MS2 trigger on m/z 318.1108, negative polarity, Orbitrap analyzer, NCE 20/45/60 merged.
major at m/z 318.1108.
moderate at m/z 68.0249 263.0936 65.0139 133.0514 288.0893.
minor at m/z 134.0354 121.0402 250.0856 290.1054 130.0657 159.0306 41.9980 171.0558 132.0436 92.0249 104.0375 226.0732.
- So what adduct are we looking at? [M-H]-
- What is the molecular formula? C16H13N7O
- Write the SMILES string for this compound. O=C(Nc1ccnc2ccnn12)c1ccc(Cn2cncn2)cc1
